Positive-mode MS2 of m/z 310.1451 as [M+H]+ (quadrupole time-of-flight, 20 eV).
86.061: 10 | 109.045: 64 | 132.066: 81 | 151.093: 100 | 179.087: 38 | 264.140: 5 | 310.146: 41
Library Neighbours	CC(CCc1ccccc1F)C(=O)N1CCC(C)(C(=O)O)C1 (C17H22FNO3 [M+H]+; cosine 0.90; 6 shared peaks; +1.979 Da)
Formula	C16H20FNO4
Smiles	CC(CCc1cccc(F)c1)C(=O)N1CCOC(C(=O)O)C1
